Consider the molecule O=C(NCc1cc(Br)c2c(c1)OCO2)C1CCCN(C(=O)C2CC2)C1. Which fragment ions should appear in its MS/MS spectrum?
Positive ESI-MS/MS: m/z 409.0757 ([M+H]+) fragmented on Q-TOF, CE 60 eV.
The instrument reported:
* 69.034   3 [C4H5O+]
* 75.023   3 [C6H3+]
* 76.031   2 [C6H4+]
* 77.038   6 [C6H5+]
* 78.046   29 [C6H6+]
* 84.081   35 [C5H10N+]
* 112.076   19 [C6H10NO+]
* 152.107   3 [C9H14NO+]
* 154.950   9 [C6H4Br+]
* 156.965   4 [C6H6Br+]
* 182.944   11 [C7H4BrO+]
* 212.955   100 [C8H6BrO2+]
CCS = 185.4
